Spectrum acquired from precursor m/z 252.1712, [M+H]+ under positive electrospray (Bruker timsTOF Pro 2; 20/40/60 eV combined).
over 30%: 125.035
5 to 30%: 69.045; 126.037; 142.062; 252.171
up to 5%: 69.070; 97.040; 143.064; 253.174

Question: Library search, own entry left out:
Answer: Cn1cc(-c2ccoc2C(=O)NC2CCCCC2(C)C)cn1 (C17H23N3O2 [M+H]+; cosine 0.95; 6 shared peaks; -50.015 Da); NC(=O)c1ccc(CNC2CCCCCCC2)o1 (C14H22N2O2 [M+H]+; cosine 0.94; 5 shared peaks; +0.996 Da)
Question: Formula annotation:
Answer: C13H21N3O2
Question: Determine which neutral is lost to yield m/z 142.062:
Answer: C8H14
Question: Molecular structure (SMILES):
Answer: Cn1cc(C(=O)NC2CCC(C)(C)CC2)[nH]c1=O
Question: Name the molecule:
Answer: N-(4,4-dimethylcyclohexyl)-1-methyl-2-oxo-2,3-dihydro-1H-imidazole-4-carboxamide
